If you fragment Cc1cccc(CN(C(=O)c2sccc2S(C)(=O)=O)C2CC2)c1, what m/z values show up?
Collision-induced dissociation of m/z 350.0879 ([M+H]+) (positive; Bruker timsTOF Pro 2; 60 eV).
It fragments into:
{"Mz": [105.0703, 77.0390, 79.0546, 103.0546, 126.9850], "relInt": [100, 24, 23, 19, 3], "label": ["C8H9+", "C6H5+", "C6H7+", "C8H7+", ""]}
Collision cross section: 176.8
